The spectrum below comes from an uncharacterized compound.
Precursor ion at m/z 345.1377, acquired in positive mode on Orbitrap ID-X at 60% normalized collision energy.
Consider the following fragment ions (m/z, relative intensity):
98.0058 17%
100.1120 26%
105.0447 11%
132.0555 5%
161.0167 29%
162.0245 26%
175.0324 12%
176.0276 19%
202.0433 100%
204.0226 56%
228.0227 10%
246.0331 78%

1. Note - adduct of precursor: [M+H]+
2. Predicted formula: C17H20N4O2S
3. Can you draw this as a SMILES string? CC(=O)Nc1c(-c2ccccn2)nsc1C(=O)N1CCC(C)CC1
4. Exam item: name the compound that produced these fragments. N-[5-(4-METHYLPIPERIDINE-1-CARBONYL)-3-(PYRIDIN-2-YL)-1,2-THIAZOL-4-YL]ACETAMIDE
